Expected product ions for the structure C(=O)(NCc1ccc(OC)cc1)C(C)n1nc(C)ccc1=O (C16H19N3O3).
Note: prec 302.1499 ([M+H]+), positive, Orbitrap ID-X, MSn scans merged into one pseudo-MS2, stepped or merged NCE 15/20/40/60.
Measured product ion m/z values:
Masse 68.0493 Int. 104
Masse 78.0462 Int. 245
Masse 111.0551 Int. 202
Masse 121.0647 Int. 532
Masse 137.0708 Int. 999
Masse 165.0660 Int. 757
